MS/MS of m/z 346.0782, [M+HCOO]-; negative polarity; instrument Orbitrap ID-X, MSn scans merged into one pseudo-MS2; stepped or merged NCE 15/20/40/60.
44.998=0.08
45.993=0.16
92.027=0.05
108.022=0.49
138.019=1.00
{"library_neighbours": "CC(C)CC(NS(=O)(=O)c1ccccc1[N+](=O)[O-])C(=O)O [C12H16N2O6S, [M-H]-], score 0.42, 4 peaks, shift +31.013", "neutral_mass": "301.0798", "formula": "C12H15NO8", "precursor_ion": "C13H16NO10-", "fragments": "138.019 C6H4NO3-, 108.022 C6H4O2-, 92.027 C6H4O-, 45.993 NO2-, 44.998 CHO2-", "rdbe": "6", "smiles": "O=[N+]([O-])c1ccc(OC2OC(CO)C(O)C(O)C2O)cc1", "name": "p-Nitrophenyl-alpha-galactopyranoside"}
